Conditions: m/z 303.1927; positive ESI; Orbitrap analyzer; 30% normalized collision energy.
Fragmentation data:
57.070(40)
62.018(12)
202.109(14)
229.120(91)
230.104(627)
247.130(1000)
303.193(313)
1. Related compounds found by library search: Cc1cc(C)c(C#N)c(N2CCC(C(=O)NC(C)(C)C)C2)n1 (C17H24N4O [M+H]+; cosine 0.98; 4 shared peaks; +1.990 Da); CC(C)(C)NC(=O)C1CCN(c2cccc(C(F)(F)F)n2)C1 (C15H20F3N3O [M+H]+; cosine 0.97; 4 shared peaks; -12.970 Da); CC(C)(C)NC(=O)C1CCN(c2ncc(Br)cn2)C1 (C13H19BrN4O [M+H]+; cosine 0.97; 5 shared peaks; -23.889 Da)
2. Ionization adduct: [M+H]+
3. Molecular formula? C15H22N6O
4. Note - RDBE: 8
5. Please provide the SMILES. C1CN(c2nccn3c(C)nnc23)CC1C(=O)NC(C)(C)C
